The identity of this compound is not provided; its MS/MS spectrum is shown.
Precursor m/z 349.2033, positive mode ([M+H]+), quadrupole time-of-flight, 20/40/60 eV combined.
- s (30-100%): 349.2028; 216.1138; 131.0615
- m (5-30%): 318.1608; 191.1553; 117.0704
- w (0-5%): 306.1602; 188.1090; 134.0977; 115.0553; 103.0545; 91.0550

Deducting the [M+H]+ adduct from the precursor gives 349.2033 - 1.0073 = 348.1960 Da.
formula_candidates=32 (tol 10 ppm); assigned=C21H24N4O; error=+2.9 ppm; rdbe=12
Key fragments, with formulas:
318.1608 C20H20N3O+, loss of methylamine (CH5N)
306.1602 C19H20N3O+, loss of C2H5N
216.1138 C12H14N3O+, loss of C9H11N
191.1553 C12H19N2+, loss of C9H6N2O
131.0615 C8H7N2+, loss of C13H18N2O
117.0704 C9H9+, loss of C12H16N4O
91.0550 C7H7+, loss of C14H18N4O; benzyl/tropylium
Each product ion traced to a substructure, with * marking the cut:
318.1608 *CCN(CC(*)Cc1ccccc1)C(=O)Cc1ccc2cn[nH]c2c1
306.1602 *CN(CC(*)Cc1ccccc1)C(=O)Cc1ccc2cn[nH]c2c1
216.1138 *CCN(C*)C(=O)Cc1ccc2cn[nH]c2c1
191.1553 *N1CCN(C)C(Cc2ccccc2)C1
The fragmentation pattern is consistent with CN1CCN(C(=O)Cc2ccc3cn[nH]c3c2)CC1Cc1ccccc1, formula C21H24N4O.
